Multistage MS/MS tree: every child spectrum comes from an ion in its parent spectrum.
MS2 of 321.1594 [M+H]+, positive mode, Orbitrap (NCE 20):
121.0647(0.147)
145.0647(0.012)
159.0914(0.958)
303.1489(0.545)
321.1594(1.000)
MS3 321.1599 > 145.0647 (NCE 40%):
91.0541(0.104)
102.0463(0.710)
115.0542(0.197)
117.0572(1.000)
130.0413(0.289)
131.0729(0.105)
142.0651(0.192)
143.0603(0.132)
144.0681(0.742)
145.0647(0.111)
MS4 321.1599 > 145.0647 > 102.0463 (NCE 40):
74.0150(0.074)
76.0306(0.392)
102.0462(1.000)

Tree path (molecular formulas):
C20H21N2O2+ -(C10H12N2O)-> C10H9O+ -(C2H3O)-> C8H6+
Formula: C20H20N2O2
Smiles: C(=O)(CCc1ccc(OC)cc1)Nc1cccc2ccc(C)nc12
